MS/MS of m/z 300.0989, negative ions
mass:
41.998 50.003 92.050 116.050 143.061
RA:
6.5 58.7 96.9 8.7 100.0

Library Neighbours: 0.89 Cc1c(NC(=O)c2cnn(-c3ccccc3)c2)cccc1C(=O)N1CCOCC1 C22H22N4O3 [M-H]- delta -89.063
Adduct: [M-H]-
Formula: C15H15N3O4
Fragments: 143.061 C9H7N2-; 50.003 C3N-; 41.998 CNO-
Rdbe: 10
Smiles: O=C(NC1(C(=O)O)CCOC1)c1ccn(-c2ccccc2)n1
Instrument: Orbitrap ID-X
Collision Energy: NCE 60
